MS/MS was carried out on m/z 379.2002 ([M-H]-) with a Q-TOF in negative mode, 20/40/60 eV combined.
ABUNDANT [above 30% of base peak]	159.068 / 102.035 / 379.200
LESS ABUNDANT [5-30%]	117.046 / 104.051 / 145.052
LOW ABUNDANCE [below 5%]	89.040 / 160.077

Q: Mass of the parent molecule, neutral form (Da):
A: 380.2073
Q: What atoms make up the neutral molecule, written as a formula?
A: C19H24N8O
Q: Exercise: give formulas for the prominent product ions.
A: 159.068 C8H7N4-, 145.052 C7H5N4-, 117.046 C7H5N2-
Q: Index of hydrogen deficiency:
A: 12
Q: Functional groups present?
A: amide; benzene ring; piperidine; pyrazole
Q: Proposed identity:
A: N-[1-(1,3-dimethyl-1H-pyrazol-5-yl)piperidin-3-yl]-2-(5-phenyl-2H-1,2,3,4-tetrazol-2-yl)acetamide
Q: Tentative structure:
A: Cc1cc(N2CCCC(NC(=O)Cn3nnc(-c4ccccc4)n3)C2)n(C)n1
